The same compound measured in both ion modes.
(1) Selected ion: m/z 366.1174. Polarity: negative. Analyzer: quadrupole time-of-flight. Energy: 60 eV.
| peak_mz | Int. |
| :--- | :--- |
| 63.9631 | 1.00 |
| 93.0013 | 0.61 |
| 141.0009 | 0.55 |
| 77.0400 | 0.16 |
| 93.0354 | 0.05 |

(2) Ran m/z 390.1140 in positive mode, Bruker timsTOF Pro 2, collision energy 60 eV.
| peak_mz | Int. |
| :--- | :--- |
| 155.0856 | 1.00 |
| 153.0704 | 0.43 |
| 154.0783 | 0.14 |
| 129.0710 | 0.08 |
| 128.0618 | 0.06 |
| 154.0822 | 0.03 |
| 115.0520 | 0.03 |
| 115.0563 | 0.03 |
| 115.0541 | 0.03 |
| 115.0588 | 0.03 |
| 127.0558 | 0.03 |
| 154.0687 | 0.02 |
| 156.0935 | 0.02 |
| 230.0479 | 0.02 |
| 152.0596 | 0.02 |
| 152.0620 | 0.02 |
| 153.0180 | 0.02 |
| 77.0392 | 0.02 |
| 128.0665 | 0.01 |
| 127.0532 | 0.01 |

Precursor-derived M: 367.1247 from 366.1174 as [M-H]-, 367.1248 from 390.1140 as [M+Na]+.
1. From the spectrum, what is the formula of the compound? C21H21NO3S
2. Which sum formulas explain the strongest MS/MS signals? from the [M+Na]+ precursor, 155.0856 C12H11+, 128.0618 C10H8+
3. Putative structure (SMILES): CCS(=O)(=O)c1ccccc1C(=O)NC(C)c1cccc2ccccc12
4. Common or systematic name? 2-(ethanesulfonyl)-N-[1-(naphthalen-1-yl)ethyl]benzamide
